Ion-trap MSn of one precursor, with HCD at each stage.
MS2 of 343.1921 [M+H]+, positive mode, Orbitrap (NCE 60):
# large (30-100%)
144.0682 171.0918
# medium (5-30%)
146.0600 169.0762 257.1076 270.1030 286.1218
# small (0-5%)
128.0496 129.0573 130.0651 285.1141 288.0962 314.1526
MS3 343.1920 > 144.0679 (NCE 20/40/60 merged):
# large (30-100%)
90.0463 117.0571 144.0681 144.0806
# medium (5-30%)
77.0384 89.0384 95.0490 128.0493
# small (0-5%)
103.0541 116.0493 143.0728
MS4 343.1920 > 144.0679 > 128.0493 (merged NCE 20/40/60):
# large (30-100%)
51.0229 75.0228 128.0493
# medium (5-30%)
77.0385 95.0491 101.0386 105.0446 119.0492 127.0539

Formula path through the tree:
C22H23N4+ -(C13H15N2)-> C9H8N2+ -(H2N)-> C9H6N+
formula	C22H22N4
smiles	CCn1c(=NN=c2ccc3ccccc3n2CC)ccc2ccccc21
